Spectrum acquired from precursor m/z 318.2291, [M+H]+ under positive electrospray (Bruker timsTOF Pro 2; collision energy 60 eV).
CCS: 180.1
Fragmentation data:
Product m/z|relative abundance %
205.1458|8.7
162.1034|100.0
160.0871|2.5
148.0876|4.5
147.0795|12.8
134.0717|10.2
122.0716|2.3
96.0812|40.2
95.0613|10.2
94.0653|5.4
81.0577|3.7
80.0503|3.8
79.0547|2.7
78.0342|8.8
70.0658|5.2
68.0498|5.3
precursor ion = C17H28N5O+
fragments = 162.1034 C9H12N3+, 96.0812 C6H10N+, 95.0613 C5H7N2+
formula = C17H27N5O
groups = amide; tertiary amine; piperidine
smiles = CCN(C(=O)CN1CCC(c2n[nH]c(C3CC3)n2)CC1)C1CC1
